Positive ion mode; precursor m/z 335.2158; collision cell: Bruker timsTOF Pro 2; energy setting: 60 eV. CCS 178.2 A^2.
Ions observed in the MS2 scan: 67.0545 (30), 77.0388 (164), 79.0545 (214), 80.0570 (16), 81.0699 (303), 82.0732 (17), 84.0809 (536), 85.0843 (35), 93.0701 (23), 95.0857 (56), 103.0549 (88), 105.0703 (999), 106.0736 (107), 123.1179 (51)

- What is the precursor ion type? [M+H]+
- What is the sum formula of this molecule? C19H30N2OS
- Precursor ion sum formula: C19H31N2OS+
- Fragment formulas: 105.0703 C8H9+; 84.0809 C5H10N+; 81.0699 C6H9+; 79.0545 C6H7+; 77.0388 C6H5+
- Substructure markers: 84.0809 = tetrahydropyridinium (piperidine type), 77.0388 = phenyl
- Any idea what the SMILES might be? C1(C)(C)CC(NC(=O)CSCc2cccc(C)c2)CC(C)(C)N1
